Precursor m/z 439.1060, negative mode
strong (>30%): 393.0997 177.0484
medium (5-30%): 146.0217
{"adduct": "[M+HCOO]-", "formula": "C18H17F3N4OS", "fragments": "393.0997 C18H16F3N4OS-; 146.0217 C6H3F3N-", "smiles": "Cc1nn(CCNC(=O)c2ccc(C(F)(F)F)nc2)c(C)c1-c1ccsc1", "instrument": "Orbitrap ID-X, MSn scans merged into one pseudo-MS2", "collision_energy": "merged NCE 15/20/40/60"}
